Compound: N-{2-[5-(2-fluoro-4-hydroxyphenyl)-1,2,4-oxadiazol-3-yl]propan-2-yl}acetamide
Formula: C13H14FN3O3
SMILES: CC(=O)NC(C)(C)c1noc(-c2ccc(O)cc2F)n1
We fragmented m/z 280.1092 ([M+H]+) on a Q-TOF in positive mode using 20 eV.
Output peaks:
83.061;0.02 (C4H7N2+) / 100.076;0.18 (C5H10NO+) / 139.020;0.67 / 221.073;1.00 (C11H10FN2O2+) / 238.100;0.29 (C11H13FN3O2+) / 280.109;0.21 (C13H15FN3O3+)
CCS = 160.2
